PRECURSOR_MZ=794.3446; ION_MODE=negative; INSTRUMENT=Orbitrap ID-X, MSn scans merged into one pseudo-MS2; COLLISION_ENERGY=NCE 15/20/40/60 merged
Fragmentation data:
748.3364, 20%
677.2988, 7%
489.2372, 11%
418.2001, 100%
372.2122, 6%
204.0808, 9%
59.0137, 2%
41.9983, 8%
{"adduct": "[M+HCOO]-", "precursor_ion": "C40H52N5O10S-", "neutral_losses": "CH2O2 (formic acid from the adduct) to 748.3364", "diagnostic_ions": "41.9983 = cyanate", "formula": "C39H51N5O8S", "groups": "amide; urea; thioether; benzene ring; alkyne", "smiles": "O=C(CCCCC1SCC2NC(=O)NC21)NCCOCCOCCOCCOCCC(=O)NCCC(=O)N1Cc2ccccc2C#Cc2ccccc21", "name": "DBCO-PEG4-Biotin"}
